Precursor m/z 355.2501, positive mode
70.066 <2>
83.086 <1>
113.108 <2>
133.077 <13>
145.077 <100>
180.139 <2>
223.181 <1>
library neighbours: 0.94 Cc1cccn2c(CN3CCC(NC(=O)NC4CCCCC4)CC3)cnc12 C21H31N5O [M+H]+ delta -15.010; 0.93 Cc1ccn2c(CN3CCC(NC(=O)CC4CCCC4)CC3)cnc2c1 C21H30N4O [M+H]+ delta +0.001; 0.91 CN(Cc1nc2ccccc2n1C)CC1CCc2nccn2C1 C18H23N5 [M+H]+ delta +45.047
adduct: [M+H]+
neutral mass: 354.2420
formula: C21H30N4O
smiles: C1CCCC(C(=O)NC2CCN(Cc3cnc4cc(C)ccn34)CC2)C1
instrument: Bruker timsTOF Pro 2
collision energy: 40 eV
ccs: 199.4
